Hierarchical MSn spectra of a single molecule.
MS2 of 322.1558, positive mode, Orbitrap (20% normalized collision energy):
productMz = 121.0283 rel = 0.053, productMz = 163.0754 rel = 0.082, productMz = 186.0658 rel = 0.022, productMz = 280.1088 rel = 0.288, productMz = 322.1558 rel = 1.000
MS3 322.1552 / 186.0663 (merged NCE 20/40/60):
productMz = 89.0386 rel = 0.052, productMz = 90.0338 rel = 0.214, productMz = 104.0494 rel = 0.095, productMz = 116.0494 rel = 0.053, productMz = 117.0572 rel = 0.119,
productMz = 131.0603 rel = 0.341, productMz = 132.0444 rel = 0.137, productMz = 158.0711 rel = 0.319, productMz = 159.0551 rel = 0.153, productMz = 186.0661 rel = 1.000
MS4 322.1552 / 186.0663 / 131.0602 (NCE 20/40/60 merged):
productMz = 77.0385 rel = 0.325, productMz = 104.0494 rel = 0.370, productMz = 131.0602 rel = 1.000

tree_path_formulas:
C19H20N3O2+, minus C9H12O gives C10H8N3O+, minus C2HNO gives C8H7N2+
{"adduct": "[M+H]+", "formula": "C19H19N3O2", "smiles": "c1c(NC(=O)c2ccc(OC(C)C)cc2)cccc1-c1ccn[nH]1"}
